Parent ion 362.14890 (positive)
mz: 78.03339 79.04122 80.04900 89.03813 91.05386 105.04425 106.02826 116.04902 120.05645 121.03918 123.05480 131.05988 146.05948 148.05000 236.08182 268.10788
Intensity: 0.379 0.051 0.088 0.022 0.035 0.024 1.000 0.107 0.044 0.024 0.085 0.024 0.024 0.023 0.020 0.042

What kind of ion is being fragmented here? [M+H]+. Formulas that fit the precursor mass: C21H19N3O3 (-2.8 ppm), C17H15N9O (+4.6 ppm), C14H19N9OS (-4.7 ppm); 39 CHNOPSFCl formulas within 5 ppm. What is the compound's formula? C21H19N3O3. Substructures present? amide, methoxy, benzene ring, pyridine. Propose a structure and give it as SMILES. COc1ccc(C=NNC(=O)c2cccnc2)cc1COc1ccccc1. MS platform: Orbitrap ID-X. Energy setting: NCE 60%.
